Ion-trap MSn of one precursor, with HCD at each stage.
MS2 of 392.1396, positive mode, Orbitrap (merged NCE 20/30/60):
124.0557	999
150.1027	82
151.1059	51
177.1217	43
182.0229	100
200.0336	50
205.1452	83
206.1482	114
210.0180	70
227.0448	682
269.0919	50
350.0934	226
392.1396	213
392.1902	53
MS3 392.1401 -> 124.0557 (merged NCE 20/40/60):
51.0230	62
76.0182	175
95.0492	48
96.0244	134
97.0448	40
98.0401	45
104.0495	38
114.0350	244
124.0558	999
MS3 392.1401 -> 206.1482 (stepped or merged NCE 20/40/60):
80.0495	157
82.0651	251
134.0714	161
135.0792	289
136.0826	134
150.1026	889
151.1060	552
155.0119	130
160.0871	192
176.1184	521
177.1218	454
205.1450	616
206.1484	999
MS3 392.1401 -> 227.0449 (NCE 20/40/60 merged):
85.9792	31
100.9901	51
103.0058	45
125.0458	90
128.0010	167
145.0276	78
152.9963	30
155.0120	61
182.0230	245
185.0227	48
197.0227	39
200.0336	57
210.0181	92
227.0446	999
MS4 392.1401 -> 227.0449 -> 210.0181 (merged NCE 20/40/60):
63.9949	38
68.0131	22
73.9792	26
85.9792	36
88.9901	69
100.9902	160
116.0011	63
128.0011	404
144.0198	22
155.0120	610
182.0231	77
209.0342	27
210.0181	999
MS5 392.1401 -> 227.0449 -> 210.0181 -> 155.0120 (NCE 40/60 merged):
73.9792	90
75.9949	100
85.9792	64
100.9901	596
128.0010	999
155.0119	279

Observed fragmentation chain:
C17H20ClFN7O+ -(C10H13ClN6O)-> C7H7FN+
C17H20ClFN7O+ -(C10H12FN)-> C7H8ClN6O+ -(H3N)-> C7H5ClN5O+ -(C2HNO)-> C5H4ClN4+
Question: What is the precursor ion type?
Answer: [M+H]+
Question: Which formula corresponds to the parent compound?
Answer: C17H19ClFN7O
Question: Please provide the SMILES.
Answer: CC(C)Oc1cc(Nc2nc(NC(C)c3ccc(F)cn3)ncc2Cl)[nH]n1
Question: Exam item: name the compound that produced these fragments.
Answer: AZ-23
